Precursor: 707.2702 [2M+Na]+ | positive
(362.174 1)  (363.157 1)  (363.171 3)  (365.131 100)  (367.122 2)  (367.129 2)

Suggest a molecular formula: C19H22N2O2S. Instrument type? Bruker timsTOF Pro 2. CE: 20 eV. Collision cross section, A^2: 260.0.
